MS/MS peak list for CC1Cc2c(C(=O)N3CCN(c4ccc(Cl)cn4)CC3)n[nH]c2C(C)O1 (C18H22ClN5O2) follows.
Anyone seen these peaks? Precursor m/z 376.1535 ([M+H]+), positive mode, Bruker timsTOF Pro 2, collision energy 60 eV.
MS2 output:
strong (>30%): 135.0559 [C7H7N2O+]
medium (5-30%): 77.0398 134.0718 [C7H8N3+] 155.0376 [C7H8ClN2+] 179.0821 [C9H11N2O2+]
weak (<5%): 80.0506 [C5H6N+] 111.9956 [C5H3ClN+] 178.0984
Ion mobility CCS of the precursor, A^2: 188.5
